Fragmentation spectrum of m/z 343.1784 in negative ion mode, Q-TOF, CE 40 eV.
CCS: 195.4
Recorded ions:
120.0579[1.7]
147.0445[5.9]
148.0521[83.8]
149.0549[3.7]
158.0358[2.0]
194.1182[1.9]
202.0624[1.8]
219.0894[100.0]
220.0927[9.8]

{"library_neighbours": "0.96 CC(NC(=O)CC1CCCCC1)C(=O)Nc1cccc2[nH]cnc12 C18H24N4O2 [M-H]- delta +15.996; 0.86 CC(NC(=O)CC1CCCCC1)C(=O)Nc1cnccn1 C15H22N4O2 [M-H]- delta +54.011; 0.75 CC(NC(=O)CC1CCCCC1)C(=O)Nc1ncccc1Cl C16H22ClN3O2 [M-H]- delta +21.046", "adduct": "[M-H]-", "formula": "C18H24N4O3", "fragments": "219.0894 C10H11N4O2-, 148.0521 C7H6N3O-", "rdbe": "9", "smiles": "CC(NC(=O)CC1CCCCC1)C(=O)Nc1ccc2[nH]c(=O)[nH]c2c1"}
